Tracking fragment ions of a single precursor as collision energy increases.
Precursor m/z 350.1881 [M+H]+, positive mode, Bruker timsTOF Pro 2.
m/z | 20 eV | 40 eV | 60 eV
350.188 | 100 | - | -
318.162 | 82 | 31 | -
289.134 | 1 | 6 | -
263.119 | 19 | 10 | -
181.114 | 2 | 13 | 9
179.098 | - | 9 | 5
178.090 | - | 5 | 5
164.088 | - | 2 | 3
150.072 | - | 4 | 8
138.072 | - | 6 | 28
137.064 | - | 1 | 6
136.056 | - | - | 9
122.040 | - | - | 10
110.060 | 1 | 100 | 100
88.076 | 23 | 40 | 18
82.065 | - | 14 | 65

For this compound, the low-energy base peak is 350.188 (C18H25FN3O3+) and the high-energy base peak is 110.060 (C6H8NO+).
Fragments	318.162 C17H21FN3O2+, 263.119 C14H16FN2O2+, 181.114 C10H14FN2+, 138.072 C8H9FN+, 122.040 C7H5FN+, 110.060 C6H8NO+, 88.076 C4H10NO+, 82.065 C5H8N+
Formula	C18H24FN3O3
Smiles	COCCN1CC(C(=O)N2CCN(c3ccc(F)cc3)CC2)CC1=O
Name	4-[4-(4-fluorophenyl)piperazine-1-carbonyl]-1-(2-methoxyethyl)pyrrolidin-2-one
